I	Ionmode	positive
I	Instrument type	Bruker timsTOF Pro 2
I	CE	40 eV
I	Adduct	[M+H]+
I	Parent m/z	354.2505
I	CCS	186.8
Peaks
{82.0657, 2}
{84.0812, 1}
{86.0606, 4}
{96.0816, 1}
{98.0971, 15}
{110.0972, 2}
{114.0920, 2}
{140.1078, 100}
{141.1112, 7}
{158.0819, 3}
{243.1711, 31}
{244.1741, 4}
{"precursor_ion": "C17H32N5O3+", "fragments": "243.1711 C12H23N2O3+; 140.1078 C8H14NO+; 98.0971 C6H12N+; 86.0606 C4H8NO+", "formula": "C17H31N5O3", "groups": "amide, tertiary amine, morpholine", "smiles": "CN(C)C(=O)COCC1CN(Cc2nnc(CC)n2C)CC(C)(C)O1"}
